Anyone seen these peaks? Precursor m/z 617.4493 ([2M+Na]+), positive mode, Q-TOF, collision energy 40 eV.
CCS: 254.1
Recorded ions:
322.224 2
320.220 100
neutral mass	297.2304
formula	C17H31NO3
fragments	320.220 C17H31NNaO3+
